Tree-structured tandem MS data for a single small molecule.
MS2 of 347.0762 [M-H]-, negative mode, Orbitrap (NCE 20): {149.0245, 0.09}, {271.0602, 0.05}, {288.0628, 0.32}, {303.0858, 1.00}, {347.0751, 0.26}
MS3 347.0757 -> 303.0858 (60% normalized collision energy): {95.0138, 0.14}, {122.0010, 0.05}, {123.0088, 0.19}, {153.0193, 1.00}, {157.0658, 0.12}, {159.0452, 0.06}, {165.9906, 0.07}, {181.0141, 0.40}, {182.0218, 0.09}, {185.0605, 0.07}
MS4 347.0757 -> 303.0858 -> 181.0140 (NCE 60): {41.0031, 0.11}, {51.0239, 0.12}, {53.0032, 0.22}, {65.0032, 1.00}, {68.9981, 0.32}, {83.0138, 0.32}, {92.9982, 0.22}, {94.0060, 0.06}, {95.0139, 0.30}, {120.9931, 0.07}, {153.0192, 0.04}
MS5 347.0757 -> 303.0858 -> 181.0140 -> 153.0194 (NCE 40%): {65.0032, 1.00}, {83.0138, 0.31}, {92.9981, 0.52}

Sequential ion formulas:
C17H15O8- -(CO2)-> C16H15O6- -(C8H10O)-> C8H5O5- -(CO)-> C7H5O4-
Empirical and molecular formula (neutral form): C17H16O8. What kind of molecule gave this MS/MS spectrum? Benzenoids > Benzene and substituted derivatives > Diphenylethers. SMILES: COC(=O)c1cc(OC)cc(O)c1Oc1cc(C)cc(O)c1C(=O)O.
